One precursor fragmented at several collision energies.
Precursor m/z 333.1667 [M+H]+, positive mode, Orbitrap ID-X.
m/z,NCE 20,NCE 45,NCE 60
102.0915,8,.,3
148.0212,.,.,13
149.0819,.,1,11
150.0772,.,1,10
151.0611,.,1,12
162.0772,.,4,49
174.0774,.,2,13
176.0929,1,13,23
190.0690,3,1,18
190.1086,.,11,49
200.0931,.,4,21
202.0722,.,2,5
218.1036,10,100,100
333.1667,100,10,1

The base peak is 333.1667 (C15H21N6O3+) when the collision energy is low and 218.1036 (C10H12N5O+) when it is high.
{"formula": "C15H20N6O3", "smiles": "Cn1cnc2c(N3CCOC(C(=O)N4CCOCC4)C3)ncnc21"}
